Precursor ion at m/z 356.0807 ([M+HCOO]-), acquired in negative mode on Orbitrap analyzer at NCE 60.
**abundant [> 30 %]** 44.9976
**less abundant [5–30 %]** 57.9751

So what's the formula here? C14H17NO5S
Name: Moringin
Putative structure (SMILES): CC1OC(Oc2ccc(CN=C=S)cc2)C(O)C(O)C1O
